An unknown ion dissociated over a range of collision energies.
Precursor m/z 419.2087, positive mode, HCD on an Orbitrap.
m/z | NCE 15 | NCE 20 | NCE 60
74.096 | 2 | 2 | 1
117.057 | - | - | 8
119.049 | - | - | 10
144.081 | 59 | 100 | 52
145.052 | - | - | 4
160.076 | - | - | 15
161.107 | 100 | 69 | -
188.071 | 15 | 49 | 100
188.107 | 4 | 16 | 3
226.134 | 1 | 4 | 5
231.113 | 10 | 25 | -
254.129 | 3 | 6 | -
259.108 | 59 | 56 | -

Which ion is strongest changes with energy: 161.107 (C10H13N2+) at the low end, 188.071 (C11H10NO2+) at the high end.
Which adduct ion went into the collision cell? [M+H]+
Anyone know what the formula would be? C24H26N4O3
Report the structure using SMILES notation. N(C(=O)c1cc2cc(OC)ccc2n1C)C(C)C(=O)NCCc1c[nH]c2ccccc12
